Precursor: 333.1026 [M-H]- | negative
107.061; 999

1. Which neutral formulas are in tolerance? C15H18N4O3S (-0.3 ppm), C14H20ClFN2O4 (+0.9 ppm), C10H22O12 (-3.7 ppm), C17H19ClF4 (-3.8 ppm); 39 CHNOPSFCl formulas within 5 ppm
2. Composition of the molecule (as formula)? C15H18N4O3S
3. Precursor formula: C15H17N4O3S-
4. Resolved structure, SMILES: CCn1nc(C(=O)Nc2ccnc(S(C)(=O)=O)c2)cc1C1CC1
5. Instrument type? Orbitrap ID-X
6. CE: NCE 45
